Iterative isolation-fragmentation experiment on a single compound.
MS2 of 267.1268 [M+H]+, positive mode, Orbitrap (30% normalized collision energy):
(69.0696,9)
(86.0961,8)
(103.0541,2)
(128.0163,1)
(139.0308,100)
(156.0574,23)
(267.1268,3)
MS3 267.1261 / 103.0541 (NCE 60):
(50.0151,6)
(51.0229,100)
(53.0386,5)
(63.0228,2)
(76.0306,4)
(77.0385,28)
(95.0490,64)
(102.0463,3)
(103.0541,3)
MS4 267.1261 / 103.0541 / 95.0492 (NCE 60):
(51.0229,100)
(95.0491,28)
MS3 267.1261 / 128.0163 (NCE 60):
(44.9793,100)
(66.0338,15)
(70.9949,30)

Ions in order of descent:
C14H20ClN2O+, minus C6H13ClN2O gives C8H7+
Suggest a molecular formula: C14H19ClN2O. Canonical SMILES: O=C(NCCc1cccc(Cl)c1)NCC1CCC1.
